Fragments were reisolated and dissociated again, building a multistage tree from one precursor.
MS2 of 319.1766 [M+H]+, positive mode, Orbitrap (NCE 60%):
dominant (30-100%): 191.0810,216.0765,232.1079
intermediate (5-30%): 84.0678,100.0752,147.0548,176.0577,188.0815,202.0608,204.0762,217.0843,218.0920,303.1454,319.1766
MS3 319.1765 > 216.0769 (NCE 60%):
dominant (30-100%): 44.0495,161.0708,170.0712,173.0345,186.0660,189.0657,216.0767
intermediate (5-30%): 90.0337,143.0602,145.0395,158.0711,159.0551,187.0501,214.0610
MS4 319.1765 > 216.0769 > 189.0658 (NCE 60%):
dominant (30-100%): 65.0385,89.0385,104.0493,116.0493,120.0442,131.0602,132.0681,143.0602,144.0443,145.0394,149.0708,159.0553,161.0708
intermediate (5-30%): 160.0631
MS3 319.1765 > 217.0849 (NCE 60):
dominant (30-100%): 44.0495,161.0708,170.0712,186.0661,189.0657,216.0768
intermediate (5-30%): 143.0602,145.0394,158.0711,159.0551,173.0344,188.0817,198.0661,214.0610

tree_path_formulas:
C16H23N4O3+ -(C5H13NO)-> C11H10N3O2+ -(CHN)-> C10H9N2O2+
Question: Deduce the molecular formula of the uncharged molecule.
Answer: C16H22N4O3
Question: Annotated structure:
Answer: COc1cc2ncnc(N3CCN(CCO)CC3)c2cc1OC
